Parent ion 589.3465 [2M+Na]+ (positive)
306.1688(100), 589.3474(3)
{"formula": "C15H25NO4", "instrument": "Bruker timsTOF Pro 2", "collision_energy": "20/40/60 eV combined", "ccs": "243.9"}
